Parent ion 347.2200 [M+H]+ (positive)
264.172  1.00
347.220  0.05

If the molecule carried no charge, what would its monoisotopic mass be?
346.2117
Write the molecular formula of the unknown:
C17H26N6O2
Putative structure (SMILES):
COC1CC(c2nncn2C)N(Cc2noc(C3CCCCC3)n2)C1
What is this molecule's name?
5-cyclohexyl-3-{[(2S,4R)-4-methoxy-2-(4-methyl-4H-1,2,4-triazol-3-yl)pyrrolidin-1-yl]methyl}-1,2,4-oxadiazole
Which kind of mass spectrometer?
Bruker timsTOF Pro 2
CE:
20 eV
